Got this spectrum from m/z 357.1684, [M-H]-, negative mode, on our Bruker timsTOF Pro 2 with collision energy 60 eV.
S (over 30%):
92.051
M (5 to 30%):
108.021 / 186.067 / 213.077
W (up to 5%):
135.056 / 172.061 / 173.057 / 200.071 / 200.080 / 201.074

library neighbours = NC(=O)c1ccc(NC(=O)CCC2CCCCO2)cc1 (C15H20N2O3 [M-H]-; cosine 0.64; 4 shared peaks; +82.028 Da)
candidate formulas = C17H22N6O3 (+0.9 ppm), C11H28Cl2N8O (-1.8 ppm), C14H23FN6O4 (-2.2 ppm), C12H20F2N10O (-9.2 ppm), C15H32Cl2N2O3 (-9.3 ppm); 65 CHNOPSFCl formulas within 10 ppm
formula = C17H22N6O3
smiles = NC(=O)Nc1ccc(C(=O)Nc2cnn(CCN3CCOCC3)c2)cc1
